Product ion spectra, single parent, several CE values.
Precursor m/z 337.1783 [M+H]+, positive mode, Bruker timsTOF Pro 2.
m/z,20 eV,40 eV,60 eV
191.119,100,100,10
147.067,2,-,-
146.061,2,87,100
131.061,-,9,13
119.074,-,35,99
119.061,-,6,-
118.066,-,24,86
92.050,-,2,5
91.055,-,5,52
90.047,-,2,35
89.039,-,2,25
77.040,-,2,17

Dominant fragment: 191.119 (C11H15N2O+) at low energy, 146.061 (C9H8NO+) at high energy.
Q: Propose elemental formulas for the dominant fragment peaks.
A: 191.119 C11H15N2O+; 146.061 C9H8NO+; 131.061 C8H7N2+; 119.074 C8H9N+; 118.066 C8H8N+; 91.055 C7H7+; 90.047 C7H6+; 89.039 C7H5+
Q: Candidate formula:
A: C18H20N6O
Q: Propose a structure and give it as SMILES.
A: c1(CC(=O)N(C)C)ccc(NCc2nnnn2-c2ccccc2)cc1
